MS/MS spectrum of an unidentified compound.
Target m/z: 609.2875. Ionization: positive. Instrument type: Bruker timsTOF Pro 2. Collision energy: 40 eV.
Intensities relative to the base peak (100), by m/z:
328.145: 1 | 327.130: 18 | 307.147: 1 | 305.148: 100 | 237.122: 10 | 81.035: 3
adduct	[2M+H]+
neutral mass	304.1399
precursor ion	C28H39F6N4O4+
formula	C14H19F3N2O2
rdbe	5
groups	urea, furan, trifluoromethyl
smiles	N(C(=O)NCc1ccco1)C1CCCCC1CC(F)(F)F
